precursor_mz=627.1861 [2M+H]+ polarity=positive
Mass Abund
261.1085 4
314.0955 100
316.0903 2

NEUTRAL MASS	313.0881
FORMULA	C15H17ClFNO3
PRECURSOR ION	C30H35Cl2F2N2O6+
FRAGMENTS	314.0955 C15H18ClFNO3+
RDBE	7
INSTRUMENT	Bruker timsTOF Pro 2
COLLISION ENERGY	20 eV
CCS	229.9
